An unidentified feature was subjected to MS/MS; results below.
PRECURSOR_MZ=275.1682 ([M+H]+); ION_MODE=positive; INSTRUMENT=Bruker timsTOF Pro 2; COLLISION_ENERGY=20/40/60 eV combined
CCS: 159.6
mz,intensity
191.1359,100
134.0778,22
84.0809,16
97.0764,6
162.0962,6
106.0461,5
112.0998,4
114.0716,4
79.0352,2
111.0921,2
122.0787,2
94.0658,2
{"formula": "C12H20F2N4O", "smiles": "Cc1noc(C(C)N2CCN(CC(C)(F)F)CC2)n1"}
